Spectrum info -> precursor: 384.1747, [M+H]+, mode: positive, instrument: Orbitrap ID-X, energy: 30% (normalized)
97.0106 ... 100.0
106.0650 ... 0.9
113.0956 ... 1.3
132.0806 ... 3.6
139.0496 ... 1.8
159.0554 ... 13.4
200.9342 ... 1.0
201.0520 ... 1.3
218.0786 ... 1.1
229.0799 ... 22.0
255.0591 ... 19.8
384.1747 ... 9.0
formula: C21H25N3O2S
groups: amide; benzene ring; thiophene; imidazole
smiles: Cc1nc2cc(C(=O)NC(C)C3CCCCO3)ccc2n1Cc1ccsc1
name: 2-methyl-N-[1-(oxan-2-yl)ethyl]-1-[(thiophen-3-yl)methyl]-1H-1,3-benzodiazole-5-carboxamide
